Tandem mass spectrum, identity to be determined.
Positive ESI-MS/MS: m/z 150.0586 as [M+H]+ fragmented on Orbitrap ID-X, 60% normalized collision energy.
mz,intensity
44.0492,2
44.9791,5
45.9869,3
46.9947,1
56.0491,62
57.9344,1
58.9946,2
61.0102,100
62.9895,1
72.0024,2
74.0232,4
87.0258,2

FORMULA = C5H11NO2S
SMILES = CSCCC(N)C(=O)O
NAME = methionine
REPORTED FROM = Caenorhabditis elegans, Homo sapiens and others
